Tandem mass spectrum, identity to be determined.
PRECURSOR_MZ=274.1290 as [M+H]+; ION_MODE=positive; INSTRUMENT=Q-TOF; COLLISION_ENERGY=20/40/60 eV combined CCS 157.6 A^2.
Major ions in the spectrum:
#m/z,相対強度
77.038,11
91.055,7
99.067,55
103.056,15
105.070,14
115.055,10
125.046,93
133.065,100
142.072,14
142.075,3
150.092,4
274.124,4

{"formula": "C13H15N5O2", "smiles": "Cn1ncnc1NC(=O)NC1c2ccccc2CC1O"}
